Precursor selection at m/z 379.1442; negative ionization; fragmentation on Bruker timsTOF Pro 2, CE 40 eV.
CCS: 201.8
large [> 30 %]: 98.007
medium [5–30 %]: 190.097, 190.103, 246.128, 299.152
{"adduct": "[M+HCOO]-", "formula": "C16H22N4O2S", "fragments": "190.097 C10H12N3O-; 98.007 C4H4NS-", "smiles": "CCCOc1ccc(CNC(=O)NC(C)c2nc(C)cs2)cn1"}
